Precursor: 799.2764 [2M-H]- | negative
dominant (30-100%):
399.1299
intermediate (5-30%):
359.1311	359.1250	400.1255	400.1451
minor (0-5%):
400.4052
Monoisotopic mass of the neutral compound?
400.1399
Elemental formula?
C22H19F3N2O2
Instrument:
Bruker timsTOF Pro 2
CE:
40 eV
